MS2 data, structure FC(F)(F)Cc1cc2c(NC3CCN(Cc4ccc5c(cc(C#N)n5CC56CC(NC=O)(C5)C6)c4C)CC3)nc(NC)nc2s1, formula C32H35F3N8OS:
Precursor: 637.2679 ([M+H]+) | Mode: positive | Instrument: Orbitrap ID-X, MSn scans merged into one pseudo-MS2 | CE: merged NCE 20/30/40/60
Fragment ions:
intense [> 30 %]: 79.0542 [C6H7+],80.0495 [C5H6N+],81.0573,96.0807 [C6H10N+],169.0762 [C11H9N2+],292.1449 [C18H18N3O+]
moderate [5–30 %]: 77.0386 [C6H5+],95.0491 [C6H7O+],115.0542,124.0757 [C7H10NO+],142.0652,223.1233 [C15H15N2+]
